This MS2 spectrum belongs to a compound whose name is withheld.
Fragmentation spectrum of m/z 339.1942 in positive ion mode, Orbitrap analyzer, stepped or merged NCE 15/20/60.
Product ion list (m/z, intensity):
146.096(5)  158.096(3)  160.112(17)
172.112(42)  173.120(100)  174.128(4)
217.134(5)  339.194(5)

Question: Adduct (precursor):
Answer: [M]+
Question: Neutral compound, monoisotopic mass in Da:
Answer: 339.1947
Question: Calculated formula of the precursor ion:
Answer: C20H25N3O2+
Question: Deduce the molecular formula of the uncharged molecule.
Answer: C20H25N3O2
Question: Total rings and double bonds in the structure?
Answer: 10
Question: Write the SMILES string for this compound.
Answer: COc1ccccc1NC(=O)NCCc1ccc2c(c1)CCCN2C
